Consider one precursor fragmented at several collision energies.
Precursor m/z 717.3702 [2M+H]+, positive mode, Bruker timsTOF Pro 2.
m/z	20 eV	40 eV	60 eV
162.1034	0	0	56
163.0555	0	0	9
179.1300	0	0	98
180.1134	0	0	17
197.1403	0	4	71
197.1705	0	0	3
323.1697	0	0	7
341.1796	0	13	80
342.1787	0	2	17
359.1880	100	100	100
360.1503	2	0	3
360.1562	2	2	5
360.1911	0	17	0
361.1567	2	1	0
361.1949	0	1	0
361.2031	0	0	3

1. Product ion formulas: 359.1880 C19H24FN4O2+; 180.1134 C9H14N3O+
2. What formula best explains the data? C19H23FN4O2
3. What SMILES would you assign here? Cn1cnnc1C1CC(O)C(CNC(=O)CC=Cc2ccccc2F)C1
